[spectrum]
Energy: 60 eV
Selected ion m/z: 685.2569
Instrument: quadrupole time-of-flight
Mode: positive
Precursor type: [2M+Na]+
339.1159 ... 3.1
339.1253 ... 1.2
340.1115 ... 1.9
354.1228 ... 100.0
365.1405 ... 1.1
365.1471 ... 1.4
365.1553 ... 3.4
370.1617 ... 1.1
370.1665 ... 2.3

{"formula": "C17H18FN3O3"}
